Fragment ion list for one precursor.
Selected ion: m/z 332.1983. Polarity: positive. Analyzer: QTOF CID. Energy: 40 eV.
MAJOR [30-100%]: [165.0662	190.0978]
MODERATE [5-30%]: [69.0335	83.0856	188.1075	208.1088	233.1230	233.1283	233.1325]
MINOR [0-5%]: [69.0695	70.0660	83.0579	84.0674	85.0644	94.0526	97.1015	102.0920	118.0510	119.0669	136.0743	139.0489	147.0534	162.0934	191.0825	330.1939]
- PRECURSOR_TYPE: [M+H]+
- Neutral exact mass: 331.1896
- Identify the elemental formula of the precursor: C18H26N3O3+
- Formula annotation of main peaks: 208.1088 C10H14N3O2+; 190.0978 C10H12N3O+; 165.0662 C8H9N2O2+; 83.0856 C6H11+; 69.0335 C4H5O+
- What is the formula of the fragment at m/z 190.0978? C10H12N3O+
- Which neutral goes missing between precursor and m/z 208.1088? C8H12O
- Elemental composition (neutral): C18H25N3O3
- Present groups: carboxylic acid; amide; aniline nitrogen; pyridine; piperazine
- Top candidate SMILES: O=C(C1CC1C(C)(C)C)N1CCN(c2ccc(C(=O)O)cn2)CC1
- Proposed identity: 6-[4-(2-tert-butylcyclopropanecarbonyl)piperazin-1-yl]pyridine-3-carboxylic acid
